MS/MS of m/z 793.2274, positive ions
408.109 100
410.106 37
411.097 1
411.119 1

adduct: [2M+Na]+
formula: C20H20ClN3O3
rdbe: 12
instrument: Bruker timsTOF Pro 2
collision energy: stepped 20/40/60 eV
ccs: 271.8
